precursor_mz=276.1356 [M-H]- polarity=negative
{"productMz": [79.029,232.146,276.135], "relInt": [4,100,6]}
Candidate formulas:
C14H19N3O3 (+0.8 ppm), C12H21F2N3S (+1.6 ppm), C9H20ClN7O (+3.9 ppm); 12 CHNOPSFCl formulas within 10 ppm
Elemental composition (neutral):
C14H19N3O3
Detected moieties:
carboxylic acid; amide
Any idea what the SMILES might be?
CC(NC(=O)c1cnc(C(=O)O)cn1)C1CCCCC1
Instrument:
Bruker timsTOF Pro 2
Which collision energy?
20 eV
CCS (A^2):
260.3
